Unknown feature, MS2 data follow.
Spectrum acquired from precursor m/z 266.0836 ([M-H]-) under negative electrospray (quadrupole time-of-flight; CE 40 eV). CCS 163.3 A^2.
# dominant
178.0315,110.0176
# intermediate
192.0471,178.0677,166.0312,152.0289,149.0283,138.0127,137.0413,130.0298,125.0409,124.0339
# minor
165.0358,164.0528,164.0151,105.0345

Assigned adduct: [M-H]-. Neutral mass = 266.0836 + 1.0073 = 267.0909 Da.
Of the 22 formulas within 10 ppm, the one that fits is C13H14FNO4 (+0.7 ppm, RDBE 7).
Fragment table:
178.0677 C10H9FNO-, loss of C3H4O3
178.0315 C9H5FNO2-, loss of C4H8O2
149.0283 C8H4FNO-, loss of C5H9O3
125.0409 C7H6FO-, loss of C6H7NO3
110.0176 C6H3FO-, loss of C7H10NO3
Matched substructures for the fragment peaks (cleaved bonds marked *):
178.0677 *c1ccc(C(=O)N(*)C2CC2)cc1F
178.0315 *CN(*)C(=O)c1ccc(OC)c(F)c1
125.0409 *c1ccc(OC)c(F)c1
110.0176 *Oc1ccc(*)cc1F
Formula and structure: C13H14FNO4; COc1ccc(C(=O)N(CC(=O)O)C2CC2)cc1F
